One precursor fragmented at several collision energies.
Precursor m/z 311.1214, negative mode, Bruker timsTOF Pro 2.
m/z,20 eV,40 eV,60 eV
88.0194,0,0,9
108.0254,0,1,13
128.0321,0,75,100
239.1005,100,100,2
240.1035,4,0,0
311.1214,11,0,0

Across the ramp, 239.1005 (C12H13F2N2O-) is the base peak at the low end and 128.0321 (C6H4F2N-) at the high end.
PRECURSOR_TYPE:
[M-H]-
Exercise: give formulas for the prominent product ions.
239.1005 C12H13F2N2O-, 128.0321 C6H4F2N-, 108.0254 C6H3FN-
Which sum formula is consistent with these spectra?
C15H18F2N2O3
Top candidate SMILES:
O=C(O)CCN1CCCCC1C(=O)Nc1cc(F)cc(F)c1
Library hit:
3-{2-[(3,5-difluorophenyl)carbamoyl]piperidin-1-yl}propanoic acid
